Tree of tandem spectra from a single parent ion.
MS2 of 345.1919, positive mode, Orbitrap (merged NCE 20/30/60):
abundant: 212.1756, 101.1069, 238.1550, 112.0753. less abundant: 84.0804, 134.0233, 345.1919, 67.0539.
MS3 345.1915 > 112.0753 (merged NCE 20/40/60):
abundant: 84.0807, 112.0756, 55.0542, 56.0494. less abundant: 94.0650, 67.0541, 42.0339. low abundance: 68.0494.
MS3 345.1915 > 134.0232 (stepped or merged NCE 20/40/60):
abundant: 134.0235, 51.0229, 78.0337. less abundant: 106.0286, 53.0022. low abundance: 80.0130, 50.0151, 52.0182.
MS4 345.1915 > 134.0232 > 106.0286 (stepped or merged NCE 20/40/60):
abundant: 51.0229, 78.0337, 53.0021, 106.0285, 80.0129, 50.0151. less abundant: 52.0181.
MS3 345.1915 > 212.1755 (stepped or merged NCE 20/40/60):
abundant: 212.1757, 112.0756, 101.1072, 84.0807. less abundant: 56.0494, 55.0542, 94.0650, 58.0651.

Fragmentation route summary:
C18H25N4O3+ -(C12H15N3O2)-> C6H10NO+
C18H25N4O3+ -(C11H21N3O)-> C7H4NO2+ -(CO)-> C6H4NO+
C18H25N4O3+ -(C7H3NO2)-> C11H22N3O+
ADDUCT: [M+H]+
FORMULA: C18H24N4O3
SMILES: CN1CCN(C(=O)C2CCN(C(=O)c3cc4occc4[nH]3)CC2)CC1
